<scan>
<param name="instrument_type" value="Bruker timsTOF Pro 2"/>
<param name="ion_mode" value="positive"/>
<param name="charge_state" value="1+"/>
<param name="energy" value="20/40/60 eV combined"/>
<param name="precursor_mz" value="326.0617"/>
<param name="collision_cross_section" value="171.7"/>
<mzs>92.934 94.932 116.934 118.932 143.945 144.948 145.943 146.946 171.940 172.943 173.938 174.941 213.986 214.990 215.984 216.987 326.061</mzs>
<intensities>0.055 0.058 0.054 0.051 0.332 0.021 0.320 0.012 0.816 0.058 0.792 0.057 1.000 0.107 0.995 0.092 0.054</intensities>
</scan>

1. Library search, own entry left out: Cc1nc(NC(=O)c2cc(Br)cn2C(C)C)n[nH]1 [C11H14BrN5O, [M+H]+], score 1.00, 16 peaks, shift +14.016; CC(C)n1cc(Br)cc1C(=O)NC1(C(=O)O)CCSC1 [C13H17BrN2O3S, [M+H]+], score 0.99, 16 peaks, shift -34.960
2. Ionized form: [M+H]+
3. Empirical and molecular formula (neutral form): C12H16BrN5O
4. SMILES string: c1(NC(=O)c2cc(Br)cn2C(C)C)nc(CC)n[nH]1
